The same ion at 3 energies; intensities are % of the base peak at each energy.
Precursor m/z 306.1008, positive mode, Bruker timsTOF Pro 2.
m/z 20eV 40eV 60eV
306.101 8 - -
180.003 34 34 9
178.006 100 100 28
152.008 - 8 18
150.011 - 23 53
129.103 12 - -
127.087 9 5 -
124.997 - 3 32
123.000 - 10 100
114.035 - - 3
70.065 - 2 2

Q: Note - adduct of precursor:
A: [M+H]+
Q: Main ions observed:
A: 178.006 C9H5ClNO+; 150.011 C8H5ClN+; 129.103 C6H13N2O+
Q: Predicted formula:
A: C15H16ClN3O2
Q: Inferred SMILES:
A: CN1CCCN(C(=O)c2cc3cc(Cl)ccc3[nH]2)CC1=O
